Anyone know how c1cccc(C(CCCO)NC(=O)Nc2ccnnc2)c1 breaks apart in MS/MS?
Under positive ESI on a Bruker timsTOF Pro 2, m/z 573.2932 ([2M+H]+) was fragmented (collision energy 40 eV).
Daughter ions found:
high: 96.0564, 96.0597, 122.0364, 149.0981, 287.1515 | mid: 131.0843, 166.1238
